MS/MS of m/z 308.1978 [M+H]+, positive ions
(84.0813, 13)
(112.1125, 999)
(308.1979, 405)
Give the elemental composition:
C16H25N3O3
Translate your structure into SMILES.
CCOC(=O)c1cc(NC(=O)C2CCCCN2CC)cn1C
MS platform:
Bruker timsTOF Pro 2
Energy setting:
20 eV
CCS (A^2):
176.5
